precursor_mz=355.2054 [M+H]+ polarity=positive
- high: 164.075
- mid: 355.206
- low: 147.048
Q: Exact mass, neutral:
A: 354.1977
Q: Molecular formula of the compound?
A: C18H30N2O3S
Q: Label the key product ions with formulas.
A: 164.075 C6H14NO2S+
Q: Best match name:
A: 1-[(adamantan-2-yl)methyl]-3-(6-methyl-1,1-dioxo-1lambda6-thian-3-yl)urea
Q: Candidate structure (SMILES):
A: CC1CCC(NC(=O)NCC2C3CC4CC(C3)CC2C4)CS1(=O)=O
Q: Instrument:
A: Bruker timsTOF Pro 2
Q: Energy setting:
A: 20 eV
Q: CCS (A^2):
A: 191.0
